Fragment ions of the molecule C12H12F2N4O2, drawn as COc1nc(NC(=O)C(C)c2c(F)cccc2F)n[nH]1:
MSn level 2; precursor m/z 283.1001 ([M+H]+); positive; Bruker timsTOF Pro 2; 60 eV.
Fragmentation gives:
75.024 45
100.039 999
115.062 247 C3H7N4O+
121.045 75
141.052 29 C8H7F2+
CCS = 155.4
